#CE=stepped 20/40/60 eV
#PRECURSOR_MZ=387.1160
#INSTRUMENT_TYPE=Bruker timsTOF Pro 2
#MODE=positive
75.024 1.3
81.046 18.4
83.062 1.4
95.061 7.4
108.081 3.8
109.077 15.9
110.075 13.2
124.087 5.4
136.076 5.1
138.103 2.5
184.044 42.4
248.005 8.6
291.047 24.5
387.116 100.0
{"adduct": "[M+H]+", "precursor_ion": "C15H23N4O4S2+", "formula": "C15H22N4O4S2", "smiles": "CCn1nccc1CN(C)S(=O)(=O)c1cccc(S(=O)(=O)N(C)C)c1"}
